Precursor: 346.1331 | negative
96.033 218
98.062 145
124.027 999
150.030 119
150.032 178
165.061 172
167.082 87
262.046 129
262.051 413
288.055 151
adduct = [M-H]-
neutral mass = 347.1401
candidate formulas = C11H21F4N5OS (+0.2 ppm), C18H22ClN3O2 (+0.9 ppm), C17H27Cl2NO2 (-4.3 ppm); 63 CHNOPSFCl formulas within 10 ppm
formula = C18H22ClN3O2
name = 1-[3-methyl-5-(propan-2-yl)-1,2-oxazol-4-yl]-3-[(1r,3r)-3-(4-chlorophenyl)cyclobutyl]urea
smiles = Cc1noc(C(C)C)c1NC(=O)NC1CC(c2ccc(Cl)cc2)C1
instrument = Bruker timsTOF Pro 2
collision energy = 40 eV
ccs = 193.5
